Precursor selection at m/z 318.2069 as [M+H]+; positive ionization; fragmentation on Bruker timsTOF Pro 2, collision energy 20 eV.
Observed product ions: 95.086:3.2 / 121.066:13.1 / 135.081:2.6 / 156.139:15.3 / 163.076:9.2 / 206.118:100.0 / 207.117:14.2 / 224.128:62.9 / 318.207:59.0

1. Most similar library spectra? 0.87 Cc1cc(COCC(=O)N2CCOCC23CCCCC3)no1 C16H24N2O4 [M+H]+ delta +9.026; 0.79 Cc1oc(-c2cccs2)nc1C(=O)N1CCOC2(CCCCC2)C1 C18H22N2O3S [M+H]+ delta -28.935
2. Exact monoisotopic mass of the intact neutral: 317.1991
3. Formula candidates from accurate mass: C19H27NO3 (+1.7 ppm), C14H28ClN5O (+4.4 ppm), C13H28N5O2P (+4.9 ppm); 13 CHNOPSFCl formulas within 10 ppm
4. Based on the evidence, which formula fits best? C19H27NO3
5. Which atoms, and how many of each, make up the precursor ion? C19H28NO3+
6. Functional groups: amide, methoxy, benzene ring, morpholine
7. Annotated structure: COc1ccccc1CCC(=O)N1CCOCC12CCCCC2
